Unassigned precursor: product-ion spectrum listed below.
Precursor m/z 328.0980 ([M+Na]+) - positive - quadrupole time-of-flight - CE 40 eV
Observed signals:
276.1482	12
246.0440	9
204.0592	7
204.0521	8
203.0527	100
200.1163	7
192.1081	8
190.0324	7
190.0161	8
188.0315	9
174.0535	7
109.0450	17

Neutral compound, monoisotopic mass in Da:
305.1086
Precursor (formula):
C16H19NNaO3S+
Major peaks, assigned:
203.0527 C12H11OS+
Any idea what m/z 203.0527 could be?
C12H11OS+
The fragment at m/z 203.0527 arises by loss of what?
C4H8NNaO2
Assigned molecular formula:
C16H19NO3S
RDBE:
8
Which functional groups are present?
amide, methoxy, benzene ring, thiophene
Deduced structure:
s1c(CNC(=O)C(C)OC)ccc1-c1ccc(OC)cc1
Name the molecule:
2-methoxy-N-{[5-(4-methoxyphenyl)thiophen-2-yl]methyl}propanamide
